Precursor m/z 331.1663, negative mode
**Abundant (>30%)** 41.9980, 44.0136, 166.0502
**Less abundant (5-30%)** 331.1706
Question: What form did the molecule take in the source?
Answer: [M-H]-
Question: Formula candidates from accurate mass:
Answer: C18H24N2O4 (-0.1 ppm), C9H26FN6O4P (-0.4 ppm), C16H26F2N2OS (+0.6 ppm), C13H25ClN6O2 (+2.5 ppm), C21H23F3 (-4.8 ppm); 18 CHNOPSFCl formulas within 5 ppm
Question: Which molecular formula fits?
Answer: C18H24N2O4
Question: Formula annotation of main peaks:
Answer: 166.0502 C8H8NO3-; 44.0136 CH2NO-; 41.9980 CNO-
Question: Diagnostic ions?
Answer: 41.9980 = cyanate
Question: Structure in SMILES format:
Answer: CCCCOc1ccc(NC(=O)NCCC(O)c2ccoc2)cc1
Question: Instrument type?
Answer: Orbitrap ID-X
Question: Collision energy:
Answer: NCE 15
